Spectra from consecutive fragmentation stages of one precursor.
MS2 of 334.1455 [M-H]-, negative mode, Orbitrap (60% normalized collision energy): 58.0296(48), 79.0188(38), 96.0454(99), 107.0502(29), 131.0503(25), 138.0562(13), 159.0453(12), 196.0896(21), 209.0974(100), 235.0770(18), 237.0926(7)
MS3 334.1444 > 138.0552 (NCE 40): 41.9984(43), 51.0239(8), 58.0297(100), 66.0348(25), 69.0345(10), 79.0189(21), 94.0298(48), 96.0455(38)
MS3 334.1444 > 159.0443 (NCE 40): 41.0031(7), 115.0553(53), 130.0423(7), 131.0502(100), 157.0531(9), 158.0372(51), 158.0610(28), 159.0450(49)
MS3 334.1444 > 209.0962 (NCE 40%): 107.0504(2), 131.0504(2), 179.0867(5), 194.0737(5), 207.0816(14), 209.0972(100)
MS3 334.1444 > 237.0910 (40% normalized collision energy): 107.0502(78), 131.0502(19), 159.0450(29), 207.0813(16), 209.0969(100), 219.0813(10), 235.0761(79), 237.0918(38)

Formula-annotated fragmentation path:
C21H20NO3- -(C14H12O)-> C7H8NO2-
C21H20NO3- -(C11H13NO)-> C10H7O2-
C21H20NO3- -(C6H7NO2)-> C15H13O-
C21H20NO3- -(C5H7NO)-> C16H13O2-
Anyone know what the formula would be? C21H21NO3. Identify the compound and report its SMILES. Cc1ccc(O)c(C(CC(=O)NCc2ccco2)c2ccccc2)c1. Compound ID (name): N-(furan-2-ylmethyl)-3-(2-hydroxy-5-methylphenyl)-3-phenylpropanamide.
